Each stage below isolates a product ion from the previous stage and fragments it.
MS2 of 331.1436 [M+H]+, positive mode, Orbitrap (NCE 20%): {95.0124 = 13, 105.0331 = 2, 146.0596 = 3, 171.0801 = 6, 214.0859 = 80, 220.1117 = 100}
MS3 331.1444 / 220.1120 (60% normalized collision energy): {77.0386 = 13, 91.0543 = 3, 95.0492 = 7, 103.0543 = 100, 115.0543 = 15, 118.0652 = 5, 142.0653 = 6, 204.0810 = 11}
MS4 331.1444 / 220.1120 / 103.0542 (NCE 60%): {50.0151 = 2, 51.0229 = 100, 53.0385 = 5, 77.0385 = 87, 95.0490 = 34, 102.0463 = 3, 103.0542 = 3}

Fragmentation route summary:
C21H19N2O2+, minus C5H5NO2 gives C16H14N+, minus C8H7N gives C8H7+
Which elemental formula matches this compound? C21H18N2O2
Known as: N-[2-(1H-indol-3-yl)-2-phenylethyl]furan-2-carboxamide
Write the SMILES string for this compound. O=C(NCC(c1ccccc1)c1c[nH]c2ccccc12)c1ccco1
